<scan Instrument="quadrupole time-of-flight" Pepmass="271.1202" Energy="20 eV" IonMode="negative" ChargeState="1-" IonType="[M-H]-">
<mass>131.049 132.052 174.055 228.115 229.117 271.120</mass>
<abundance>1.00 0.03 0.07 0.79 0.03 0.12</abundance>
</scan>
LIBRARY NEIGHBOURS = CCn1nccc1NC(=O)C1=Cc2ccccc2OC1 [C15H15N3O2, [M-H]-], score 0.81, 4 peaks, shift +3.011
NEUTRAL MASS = 272.1273
FORMULA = C14H16N4O2
FRAGMENTS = 228.115 C13H14N3O-
NAME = {4-[5-(1-cyclopropylethyl)-1,2,4-oxadiazol-3-yl]phenyl}urea
SMILES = CC(c1nc(-c2ccc(NC(N)=O)cc2)no1)C1CC1
